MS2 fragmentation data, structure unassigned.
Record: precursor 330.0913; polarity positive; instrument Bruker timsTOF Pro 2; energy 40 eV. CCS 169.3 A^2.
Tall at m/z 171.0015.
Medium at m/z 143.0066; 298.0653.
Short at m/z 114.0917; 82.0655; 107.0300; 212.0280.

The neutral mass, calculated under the [M+H]+ assumption, is 330.0913 - 1.0073 = 329.0840 Da.
Elemental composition C15H17ClFNO4 (+3.1 ppm, RDBE 7), picked from 70 formulas within 10 ppm.
Peak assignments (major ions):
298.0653 C14H14ClFNO3+, loss of methanol (CH4O)
171.0015 C8H5ClFO+, loss of C7H13NO3
143.0066 C7H5ClF+, loss of C8H13NO4
114.0917 C6H12NO+, loss of C9H6ClFO3
Substructures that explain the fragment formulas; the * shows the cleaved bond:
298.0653 *CC1(C(=O)O)CCCN1C(=O)c1ccc(C)c(Cl)c1F
171.0015 *C(=O)c1ccc(C)c(Cl)c1F
143.0066 *c1ccc(C)c(Cl)c1F
114.0917 *N1CCCC1(*)COC
The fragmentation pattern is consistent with COCC1(C(=O)O)CCCN1C(=O)c1ccc(C)c(Cl)c1F, formula C15H17ClFNO4.
